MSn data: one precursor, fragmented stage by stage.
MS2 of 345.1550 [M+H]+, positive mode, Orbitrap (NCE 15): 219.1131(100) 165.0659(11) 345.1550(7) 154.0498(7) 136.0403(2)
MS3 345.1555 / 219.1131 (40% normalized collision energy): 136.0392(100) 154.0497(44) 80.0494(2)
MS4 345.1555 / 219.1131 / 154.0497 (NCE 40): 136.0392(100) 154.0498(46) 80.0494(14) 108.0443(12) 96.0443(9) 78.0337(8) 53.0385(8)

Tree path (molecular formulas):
C17H21N4O4+, minus C5H6N2O2 gives C12H15N2O2+
FORMULA: C17H20N4O4
SMILES: C1(Oc2nccnc2OC)CCCN(C(=O)c2cccn(C)c2=O)C1
